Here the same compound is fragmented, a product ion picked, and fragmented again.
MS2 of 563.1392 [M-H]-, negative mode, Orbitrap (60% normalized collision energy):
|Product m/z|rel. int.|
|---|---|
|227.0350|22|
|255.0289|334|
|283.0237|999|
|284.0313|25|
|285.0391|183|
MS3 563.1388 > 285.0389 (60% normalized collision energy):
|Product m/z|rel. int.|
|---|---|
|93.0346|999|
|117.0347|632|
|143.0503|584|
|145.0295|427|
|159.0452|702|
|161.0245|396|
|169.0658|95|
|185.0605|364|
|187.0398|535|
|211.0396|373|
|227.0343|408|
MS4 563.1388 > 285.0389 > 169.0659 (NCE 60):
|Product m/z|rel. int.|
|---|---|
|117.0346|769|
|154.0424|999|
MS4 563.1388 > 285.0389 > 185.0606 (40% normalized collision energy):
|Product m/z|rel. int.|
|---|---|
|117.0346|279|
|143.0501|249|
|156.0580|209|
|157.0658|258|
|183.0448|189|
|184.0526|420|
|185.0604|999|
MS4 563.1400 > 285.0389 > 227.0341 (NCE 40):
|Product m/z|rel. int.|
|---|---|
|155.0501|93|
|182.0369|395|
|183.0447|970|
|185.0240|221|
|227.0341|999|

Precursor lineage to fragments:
C26H27O14- -(C11H18O8)-> C15H9O6- -(C2H2O2)-> C13H7O4-
formula	C26H28O14
class	Phenylpropanoids and polyketides > Flavonoids > Flavonoid glycosides
smiles	CC1OC(Oc2cc(O)c3c(=O)c(OC4OCC(O)C(O)C4O)c(-c4ccc(O)cc4)oc3c2)C(O)C(O)C1O
name	Kaenpferol 3-xyloside 7-rhamnoside
reported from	Vicia faba, Lotus tenuis and 2 more
